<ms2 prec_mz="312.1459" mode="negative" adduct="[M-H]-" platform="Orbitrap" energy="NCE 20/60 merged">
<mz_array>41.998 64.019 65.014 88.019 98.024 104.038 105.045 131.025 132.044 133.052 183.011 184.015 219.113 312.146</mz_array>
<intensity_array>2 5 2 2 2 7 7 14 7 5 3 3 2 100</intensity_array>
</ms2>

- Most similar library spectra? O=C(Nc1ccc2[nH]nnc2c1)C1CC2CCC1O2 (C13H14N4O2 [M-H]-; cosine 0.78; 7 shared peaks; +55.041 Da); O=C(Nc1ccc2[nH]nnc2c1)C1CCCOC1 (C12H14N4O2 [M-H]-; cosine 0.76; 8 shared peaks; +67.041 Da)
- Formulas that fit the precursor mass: C11H20ClN9 (+0.5 ppm), C16H27NOS2 (-0.7 ppm), C16H19N5O2 (-2.2 ppm), C9H24FN7S2 (+4.2 ppm), C10H24ClN5O4 (+4.8 ppm); 12 CHNOPSFCl formulas within 5 ppm
- Provide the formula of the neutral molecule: C16H19N5O2
- Top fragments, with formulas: 133.052 C6H5N4-; 132.044 C6H4N4-; 105.045 C6H5N2-; 104.038 C6H4N2-; 64.019 C4H2N-
- Identify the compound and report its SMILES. O=C(Nc1ccc2n[nH]nc2c1)C1CC(=O)N(C2CCCC2)C1
